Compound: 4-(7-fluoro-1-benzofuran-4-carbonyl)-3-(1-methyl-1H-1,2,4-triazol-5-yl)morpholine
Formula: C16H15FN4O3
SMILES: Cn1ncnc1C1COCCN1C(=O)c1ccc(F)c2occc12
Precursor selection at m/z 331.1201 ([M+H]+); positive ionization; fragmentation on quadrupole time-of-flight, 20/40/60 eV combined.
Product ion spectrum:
strong (>30%): 163.0205 [C9H4FO2+]
medium (5-30%): 107.0296 [C7H4F+] 135.0245 [C8H4FO+] 331.1205 [C16H16FN4O3+]
Collision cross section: 173.1
